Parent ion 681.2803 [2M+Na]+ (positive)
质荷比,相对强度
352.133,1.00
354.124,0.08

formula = C19H23NO2S
precursor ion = C38H46N2NaO4S2+
rdbe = 9
instrument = Bruker timsTOF Pro 2
collision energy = 60 eV
ccs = 250.8
